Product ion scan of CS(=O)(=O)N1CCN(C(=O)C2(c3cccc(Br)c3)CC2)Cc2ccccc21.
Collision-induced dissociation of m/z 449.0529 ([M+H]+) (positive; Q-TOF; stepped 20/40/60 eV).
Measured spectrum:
big peaks (> 30 %): 116.0629 [C9H8+] / 449.0537 [C20H22BrN2O3S+]
mid-size peaks (5–30 %): 115.0552 [C9H7+] / 194.9815 [C9H8Br+] / 222.9762 [C10H8BrO+]
small peaks (≤ 5 %): 225.0701 / 370.0661 [C19H19BrN2O+]
Collision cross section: 189.6
